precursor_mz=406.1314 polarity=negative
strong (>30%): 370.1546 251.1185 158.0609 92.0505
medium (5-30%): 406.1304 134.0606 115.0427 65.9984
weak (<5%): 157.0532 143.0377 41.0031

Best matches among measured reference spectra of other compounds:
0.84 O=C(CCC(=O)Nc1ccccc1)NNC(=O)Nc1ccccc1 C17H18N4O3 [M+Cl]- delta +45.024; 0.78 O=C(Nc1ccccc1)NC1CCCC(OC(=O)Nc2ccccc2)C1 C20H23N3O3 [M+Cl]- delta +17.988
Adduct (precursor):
[M+Cl]-
Exact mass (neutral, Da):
371.1634
Formulas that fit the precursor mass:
C23H21N3O2 (-3.7 ppm), C13H24F3N5O2S (+4.6 ppm), C16H26F4NO2P (-4.7 ppm); 34 CHNOPSFCl formulas within 5 ppm
Formula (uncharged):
C23H21N3O2
Predicted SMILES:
CC1(CC(=O)Nc2ccccc2)Nc2ccccc2C(=O)N1c1ccccc1
MS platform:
Orbitrap ID-X, MSn scans merged into one pseudo-MS2
CE:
merged NCE 15/20/40/60
